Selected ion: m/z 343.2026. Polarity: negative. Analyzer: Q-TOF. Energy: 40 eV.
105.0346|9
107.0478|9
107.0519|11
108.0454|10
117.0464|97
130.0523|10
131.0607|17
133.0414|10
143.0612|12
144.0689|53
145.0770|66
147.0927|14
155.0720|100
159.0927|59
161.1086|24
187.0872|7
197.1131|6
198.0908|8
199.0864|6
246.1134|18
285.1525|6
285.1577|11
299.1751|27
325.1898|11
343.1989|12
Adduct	[M-H]-
Neutral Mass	344.2100
Candidate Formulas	C20H28N2O3 (-0.3 ppm), C12H30ClFN6O2 (-1.2 ppm), C16H32F3O2P (+2.0 ppm), C10H29FN8O2S (-5.7 ppm); 25 CHNOPSFCl formulas within 10 ppm
Formula	C20H28N2O3
Smiles	CC1CN(c2ccccc2NC(=O)C2CC23CCOCC3)CC(C)O1
